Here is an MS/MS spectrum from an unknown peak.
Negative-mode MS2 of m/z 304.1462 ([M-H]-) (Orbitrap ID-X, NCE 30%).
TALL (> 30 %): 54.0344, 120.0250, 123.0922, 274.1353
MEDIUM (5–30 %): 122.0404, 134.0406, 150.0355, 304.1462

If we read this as [M-H]-, the neutral should be 304.1462 + 1.0073 = 305.1535 Da.
Formula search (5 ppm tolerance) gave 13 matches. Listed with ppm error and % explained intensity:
C16H20FN3O2 -1.6 ppm, 100%
C7H22F2N7O2P -1.9 ppm, 61%
C9H17F2N9O +3.5 ppm, 65%
C11H23N5O3S +4.3 ppm, 65%
Looks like C16H20FN3O2 is the answer: fragments fit, -1.6 ppm, RDBE 8.
Annotated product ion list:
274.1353 C15H17FN3O-, loss of formaldehyde (CH2O)
134.0406 C8H5FN-, loss of C8H14N2O2
123.0922 C7H11N2-, loss of C9H8FNO2
122.0404 C7H5FN-, loss of C9H14N2O2
120.0250 C7H3FN-, loss of C9H16N2O2
Give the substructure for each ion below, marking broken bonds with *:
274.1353 *C(NC(=O)c1cc(C(C)C)nn1C)c1ccc(F)cc1
134.0406 *CC(N*)c1ccc(F)cc1
123.0922 *c1cc(C(C)C)nn1C
122.0404 *NC(*)c1ccc(F)cc1
Record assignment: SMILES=CC(C)c1cc(C(=O)NC(CO)c2ccc(F)cc2)n(C)n1; formula=C16H20FN3O2
